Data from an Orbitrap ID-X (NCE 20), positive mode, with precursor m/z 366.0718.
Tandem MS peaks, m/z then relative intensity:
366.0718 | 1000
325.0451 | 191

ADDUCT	[M+H]+
FORMULA	C19H12FN3O2S
FRAGMENTS	325.0451 C17H10FN2O2S+
NAME	Afizagabar
SMILES	CC1=NN=C(c2cc3c(F)cccc3s2)c2cc3oc(=O)[nH]c3cc2C1
